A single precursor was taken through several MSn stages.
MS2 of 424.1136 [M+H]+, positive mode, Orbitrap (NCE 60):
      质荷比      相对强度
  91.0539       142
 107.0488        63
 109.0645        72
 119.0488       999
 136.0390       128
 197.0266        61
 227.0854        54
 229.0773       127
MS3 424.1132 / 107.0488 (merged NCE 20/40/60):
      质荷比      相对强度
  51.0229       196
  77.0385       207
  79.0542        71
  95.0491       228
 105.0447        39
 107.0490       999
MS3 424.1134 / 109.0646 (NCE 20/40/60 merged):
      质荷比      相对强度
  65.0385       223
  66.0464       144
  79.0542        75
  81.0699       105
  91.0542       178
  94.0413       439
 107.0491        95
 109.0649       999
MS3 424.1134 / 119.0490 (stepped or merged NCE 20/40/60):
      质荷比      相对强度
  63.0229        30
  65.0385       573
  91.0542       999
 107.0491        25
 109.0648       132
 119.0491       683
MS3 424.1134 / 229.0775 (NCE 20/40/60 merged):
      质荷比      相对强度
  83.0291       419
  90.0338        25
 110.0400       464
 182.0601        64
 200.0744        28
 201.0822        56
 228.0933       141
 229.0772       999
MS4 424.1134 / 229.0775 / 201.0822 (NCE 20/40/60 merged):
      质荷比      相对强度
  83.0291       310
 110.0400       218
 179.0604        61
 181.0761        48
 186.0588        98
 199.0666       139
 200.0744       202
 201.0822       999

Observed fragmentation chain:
C22H19FN3O3S+, minus C14H12FN3O2S gives C8H7O+
{"formula": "C22H18FN3O3S", "smiles": "Cc1ccc(S(C)(=O)=O)cc1C(=O)Nc1ccc(-c2nc3c(F)cccc3[nH]2)cc1", "name": "N-[4-(4-fluoro-1H-1,3-benzodiazol-2-yl)phenyl]-5-methanesulfonyl-2-methylbenzamide"}
